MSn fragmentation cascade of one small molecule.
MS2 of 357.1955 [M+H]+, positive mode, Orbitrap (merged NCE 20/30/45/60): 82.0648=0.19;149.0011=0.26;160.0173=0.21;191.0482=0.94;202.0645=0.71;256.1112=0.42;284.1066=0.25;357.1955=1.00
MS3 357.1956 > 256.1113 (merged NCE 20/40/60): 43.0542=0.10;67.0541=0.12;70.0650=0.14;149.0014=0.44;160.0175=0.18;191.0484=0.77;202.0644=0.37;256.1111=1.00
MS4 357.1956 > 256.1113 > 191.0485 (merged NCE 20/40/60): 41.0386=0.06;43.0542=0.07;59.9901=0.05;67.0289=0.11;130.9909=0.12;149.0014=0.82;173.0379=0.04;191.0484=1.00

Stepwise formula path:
C16H29N4O3S+ -(C5H11NO)-> C11H18N3O2S+
Write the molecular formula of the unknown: C16H28N4O3S. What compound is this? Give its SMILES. c1(S(=O)(=O)N2CCC(C(=O)NC(C)CC)CC2)cn(C(C)C)cn1. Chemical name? N-(BUTAN-2-YL)-1-{[1-(PROPAN-2-YL)-1H-IMIDAZOL-4-YL]SULFONYL}PIPERIDINE-4-CARBOXAMIDE.
